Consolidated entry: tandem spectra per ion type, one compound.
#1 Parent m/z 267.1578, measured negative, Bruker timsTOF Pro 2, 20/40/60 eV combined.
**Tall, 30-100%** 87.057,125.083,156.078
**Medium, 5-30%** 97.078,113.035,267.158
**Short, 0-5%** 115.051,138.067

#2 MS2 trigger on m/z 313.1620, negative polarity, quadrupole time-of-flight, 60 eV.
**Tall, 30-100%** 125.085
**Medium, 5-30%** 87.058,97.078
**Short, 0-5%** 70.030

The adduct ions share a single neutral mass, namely 268.1651 from 267.1578 as [M-H]-, 268.1638 from 313.1620 as [M+HCOO]-.
Formula: C11H20N6O2
Fragments: from the [M-H]- precursor, 125.083 C5H9N4-; 113.035 C4H5N2O2-; 97.078 C5H9N2-; 87.057 C3H7N2O-
Smiles: CC(NC(=O)C(C)n1nnnc1C(C)(C)C)C(N)=O
